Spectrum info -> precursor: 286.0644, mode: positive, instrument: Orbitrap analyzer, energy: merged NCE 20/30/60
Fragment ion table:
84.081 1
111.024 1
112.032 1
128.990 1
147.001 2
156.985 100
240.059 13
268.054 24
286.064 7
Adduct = [M+H]+
Formula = C13H13ClFNO3
Smiles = O=C(O)C1CCCN(C(=O)c2c(F)cccc2Cl)C1
